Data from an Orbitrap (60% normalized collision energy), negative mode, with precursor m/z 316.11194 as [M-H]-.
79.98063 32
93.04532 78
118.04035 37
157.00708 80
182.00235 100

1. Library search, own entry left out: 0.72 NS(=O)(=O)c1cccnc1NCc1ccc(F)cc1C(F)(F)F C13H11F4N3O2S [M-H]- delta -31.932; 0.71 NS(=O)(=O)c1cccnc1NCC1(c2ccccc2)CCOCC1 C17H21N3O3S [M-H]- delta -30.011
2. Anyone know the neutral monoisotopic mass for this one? 317.1198
3. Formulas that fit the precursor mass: C11H20ClN7S (+0.9 ppm), C16H19N3O2S (-1.8 ppm), C14H13F2N7 (-2.6 ppm), C11H22F2NO5P (-3.6 ppm), C8H18ClF2N7O2 (+4.3 ppm); 24 CHNOPSFCl formulas within 5 ppm
4. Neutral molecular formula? C16H19N3O2S
5. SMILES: NS(=O)(=O)c1cccnc1NCC1(c2ccccc2)CCC1
